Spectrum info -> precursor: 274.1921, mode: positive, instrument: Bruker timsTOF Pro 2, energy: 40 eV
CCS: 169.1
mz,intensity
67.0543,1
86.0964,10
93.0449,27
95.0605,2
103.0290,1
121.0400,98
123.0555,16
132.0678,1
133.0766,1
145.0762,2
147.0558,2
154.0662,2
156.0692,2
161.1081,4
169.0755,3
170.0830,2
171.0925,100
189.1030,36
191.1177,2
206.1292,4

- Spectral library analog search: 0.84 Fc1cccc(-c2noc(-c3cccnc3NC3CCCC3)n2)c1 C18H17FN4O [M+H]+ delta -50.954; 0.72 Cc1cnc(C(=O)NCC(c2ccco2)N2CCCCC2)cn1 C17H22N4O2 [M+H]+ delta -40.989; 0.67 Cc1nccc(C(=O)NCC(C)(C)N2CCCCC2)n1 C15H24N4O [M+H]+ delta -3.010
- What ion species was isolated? [M+H]+
- Neutral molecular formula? C16H23N3O
- Which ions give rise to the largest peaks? 189.1030 C11H13N2O+, 171.0925 C11H11N2+, 123.0555 C6H7N2O+, 121.0400 C6H5N2O+, 93.0449 C5H5N2+
- Rings/DBs: 7
- What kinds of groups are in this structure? amide; pyridine; pyrrolidine
- Molecular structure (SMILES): CC1CCN(C(=O)c2cccnc2NC2CCCC2)C1
